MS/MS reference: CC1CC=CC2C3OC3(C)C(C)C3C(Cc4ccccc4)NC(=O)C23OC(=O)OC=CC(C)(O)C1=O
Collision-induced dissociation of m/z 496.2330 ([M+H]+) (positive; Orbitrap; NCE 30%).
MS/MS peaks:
91.0540 49 | 120.0806 58 | 125.0592 24 | 159.0803 55 | 171.1170 22 | 195.1171 22 | 240.1387 100 | 258.1491 28
